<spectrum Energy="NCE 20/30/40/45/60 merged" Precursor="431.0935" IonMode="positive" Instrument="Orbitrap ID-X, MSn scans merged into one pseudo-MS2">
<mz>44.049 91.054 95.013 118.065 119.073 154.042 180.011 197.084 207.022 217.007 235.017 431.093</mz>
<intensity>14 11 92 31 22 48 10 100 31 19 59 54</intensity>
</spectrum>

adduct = [M+H]+
candidate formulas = C18H20F6OS2 (+0.6 ppm), C20H19ClN4O3S (-1.0 ppm), C25H18O5S (-3.0 ppm); 153 CHNOPSFCl formulas within 5 ppm
formula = C20H19ClN4O3S
rdbe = 13
smiles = O=C(Nc1nc(CC(=O)N2CCN(c3cccc(Cl)c3)CC2)cs1)c1ccco1
